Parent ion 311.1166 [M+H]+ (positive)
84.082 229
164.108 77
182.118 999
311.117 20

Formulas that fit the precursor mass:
C15H19ClN2O3 (+2.9 ppm), C14H19N2O4P (+3.5 ppm), C13H21ClF2N2S (+3.6 ppm), C9H20ClN6O2P (+6.2 ppm); 46 CHNOPSFCl formulas within 10 ppm
Which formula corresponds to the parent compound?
C15H19ClN2O3
What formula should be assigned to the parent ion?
C15H20ClN2O3+
Output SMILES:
O=C(N1CCCC(Oc2ccc(Cl)cn2)C1)C1(O)CCC1
MS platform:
Bruker timsTOF Pro 2
Collision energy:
20 eV
Collision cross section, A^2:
168.2
